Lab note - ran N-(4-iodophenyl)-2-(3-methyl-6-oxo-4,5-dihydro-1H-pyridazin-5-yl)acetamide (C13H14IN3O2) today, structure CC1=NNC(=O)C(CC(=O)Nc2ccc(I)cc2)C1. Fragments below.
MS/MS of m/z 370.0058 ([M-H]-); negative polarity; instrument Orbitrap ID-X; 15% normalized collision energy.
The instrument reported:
109.0404=10 | 126.9053=6 | 217.9464=100 | 259.9568=48 | 370.0045=3
